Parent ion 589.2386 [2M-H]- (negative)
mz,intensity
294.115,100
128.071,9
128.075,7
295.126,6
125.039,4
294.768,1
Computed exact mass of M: 295.1220. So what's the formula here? C15H18FNO4. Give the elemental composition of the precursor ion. C30H35F2N2O8-. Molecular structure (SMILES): c1(C)ccc(F)c(OCC(=O)N2CCC(C(=O)O)CC2)c1. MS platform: Bruker timsTOF Pro 2. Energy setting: 40 eV. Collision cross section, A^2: 240.0.
